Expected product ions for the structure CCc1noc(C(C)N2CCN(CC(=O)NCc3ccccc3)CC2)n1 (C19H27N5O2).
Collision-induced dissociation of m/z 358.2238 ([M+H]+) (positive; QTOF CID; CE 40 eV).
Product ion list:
strong (>30%): 112.100 125.108 260.176
medium (5-30%): 82.066 91.055 97.077 111.092 231.137
